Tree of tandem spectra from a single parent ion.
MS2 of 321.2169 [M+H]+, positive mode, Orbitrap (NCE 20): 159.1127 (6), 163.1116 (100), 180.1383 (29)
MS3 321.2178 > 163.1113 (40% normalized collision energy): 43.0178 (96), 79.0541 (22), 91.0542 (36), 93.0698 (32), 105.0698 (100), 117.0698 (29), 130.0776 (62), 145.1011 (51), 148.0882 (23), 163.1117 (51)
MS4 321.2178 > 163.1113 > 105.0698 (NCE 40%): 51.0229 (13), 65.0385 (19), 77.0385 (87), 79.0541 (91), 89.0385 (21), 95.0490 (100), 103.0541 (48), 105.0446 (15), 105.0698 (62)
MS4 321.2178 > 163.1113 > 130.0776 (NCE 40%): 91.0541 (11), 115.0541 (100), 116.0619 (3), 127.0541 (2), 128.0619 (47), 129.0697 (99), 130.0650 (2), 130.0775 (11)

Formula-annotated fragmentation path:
C18H29N2O3+ -(C7H14N2O2)-> C11H15O+ -(C3H6O)-> C8H9+
C18H29N2O3+ -(C7H14N2O2)-> C11H15O+ -(CH5O)-> C10H10+
1. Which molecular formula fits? C18H28N2O3
2. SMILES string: Cc1cc2c(o1)CC(C)(C)CC2NC(=O)NC1CCC(O)CC1
